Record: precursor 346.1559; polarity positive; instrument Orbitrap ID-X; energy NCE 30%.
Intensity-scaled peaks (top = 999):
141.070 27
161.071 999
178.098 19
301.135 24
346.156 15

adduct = [M+H]+
formula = C21H19N3O2
precursor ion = C21H20N3O2+
fragments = 161.071 C9H9N2O+
rdbe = 14
groups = amide; benzene ring; furan; pyrazole
smiles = Cn1nc(CNC(=O)Cc2cccc3ccccc23)cc1-c1ccco1
